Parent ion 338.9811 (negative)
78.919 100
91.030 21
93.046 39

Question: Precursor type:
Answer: [M-H]-
Question: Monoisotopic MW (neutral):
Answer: 339.9881
Question: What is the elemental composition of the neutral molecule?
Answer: C13H13BrN2O2S
Question: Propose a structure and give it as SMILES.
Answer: c1ncccc1NS(=O)(=O)c1cc(Br)c(C)cc1C
Question: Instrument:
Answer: Bruker timsTOF Pro 2
Question: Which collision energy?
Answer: 60 eV
Question: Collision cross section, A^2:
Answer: 165.1
